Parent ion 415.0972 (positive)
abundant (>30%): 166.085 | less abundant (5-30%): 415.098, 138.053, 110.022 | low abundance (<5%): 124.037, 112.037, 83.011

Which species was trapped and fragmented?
[M+H]+
Neutral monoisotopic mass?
414.0895
Formulas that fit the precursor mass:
C15H21F3N2O4S2 (+1.1 ppm), C21H11F5N4 (-1.1 ppm), C14H23ClF4O5S (+2.0 ppm), C12H19F5N2O6S (+3.7 ppm), C10H24Cl2N4O9 (-5.1 ppm); 260 CHNOPSFCl formulas within 10 ppm
State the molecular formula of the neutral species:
C15H21F3N2O4S2
Ion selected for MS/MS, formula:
C15H22F3N2O4S2+
Present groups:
sulfone; tertiary amine; aniline nitrogen; benzene ring; piperidine; trifluoromethyl
Suggested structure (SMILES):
CS(=O)(=O)c1ccc(NC2CCCN(CC(F)(F)F)C2)c(S(C)(=O)=O)c1
Which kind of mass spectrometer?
Bruker timsTOF Pro 2
Which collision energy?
20/40/60 eV combined
Collision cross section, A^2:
186.4
